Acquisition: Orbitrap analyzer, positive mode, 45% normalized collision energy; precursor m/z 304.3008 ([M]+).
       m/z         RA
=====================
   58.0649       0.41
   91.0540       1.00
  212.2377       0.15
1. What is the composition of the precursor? C21H38N+
2. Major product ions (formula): 212.2377 C14H30N+; 91.0540 C7H7+; 58.0649 C3H8N+
3. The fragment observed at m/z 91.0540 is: C7H7+
4. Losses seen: C7H8 (toluene) to 212.2377
5. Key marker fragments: 91.0540 = benzyl/tropylium; 58.0649 = dimethyliminium
6. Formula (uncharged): C21H38N+
7. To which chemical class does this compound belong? Benzene and substituted derivatives / Phenylmethylamines
8. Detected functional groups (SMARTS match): quaternary ammonium; benzene ring; long alkyl chain
9. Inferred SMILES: c1ccc(C[N+](C)(C)CCCCCCCCCCCC)cc1
10. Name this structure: Benzododecinium
